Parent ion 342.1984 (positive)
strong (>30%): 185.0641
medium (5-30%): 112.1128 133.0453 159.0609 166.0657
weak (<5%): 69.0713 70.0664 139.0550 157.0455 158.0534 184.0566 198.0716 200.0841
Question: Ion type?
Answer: [M+H]+
Question: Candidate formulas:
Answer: C20H24FN3O (+2.3 ppm), C12H23N9O3 (-3.7 ppm), C20H27N3S (-4.2 ppm), C17H28FN3OS (-7.6 ppm), C13H29FN3O4P (+9.2 ppm); 30 CHNOPSFCl formulas within 10 ppm
Question: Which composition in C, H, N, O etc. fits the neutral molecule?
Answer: C20H24FN3O
Question: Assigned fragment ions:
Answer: 185.0641 C12H8FN+; 184.0566 C12H7FN+; 166.0657 C12H8N+; 112.1128 C7H14N+; 70.0664 C4H8N+
Question: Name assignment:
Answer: N-[(4-fluorophenyl)(pyridin-4-yl)methyl]-2-(4-methylpiperidin-1-yl)acetamide
Question: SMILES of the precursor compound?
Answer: CC1CCN(CC(=O)NC(c2ccncc2)c2ccc(F)cc2)CC1
Question: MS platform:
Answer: Bruker timsTOF Pro 2
Question: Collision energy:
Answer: 60 eV
Question: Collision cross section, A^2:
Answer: 191.6
